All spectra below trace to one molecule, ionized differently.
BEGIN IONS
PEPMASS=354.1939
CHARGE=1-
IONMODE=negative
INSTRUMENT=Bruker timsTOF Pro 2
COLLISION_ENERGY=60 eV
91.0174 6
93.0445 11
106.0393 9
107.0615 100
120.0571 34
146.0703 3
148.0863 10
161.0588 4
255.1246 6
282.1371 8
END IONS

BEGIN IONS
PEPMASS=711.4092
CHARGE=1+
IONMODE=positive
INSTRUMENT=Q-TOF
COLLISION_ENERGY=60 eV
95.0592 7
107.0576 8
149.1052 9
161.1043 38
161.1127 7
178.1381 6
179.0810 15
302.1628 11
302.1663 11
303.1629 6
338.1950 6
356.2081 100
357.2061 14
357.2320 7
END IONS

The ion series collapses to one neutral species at 355.2012 from 354.1939 as [M-H]-; 355.2010 from 711.4092 as [2M+H]+.
From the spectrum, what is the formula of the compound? C19H25N5O2. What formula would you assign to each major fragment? from the [M-H]- precursor, 148.0863 C8H10N3-, 120.0571 C6H6N3-, 107.0615 C6H7N2-, 106.0393 C5H4N3-, 93.0445 C5H5N2-. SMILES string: N1(C(=O)c2n[nH]c3c2CC(C)OC3C)CCc2c(ncn2C2CCC2)C1.
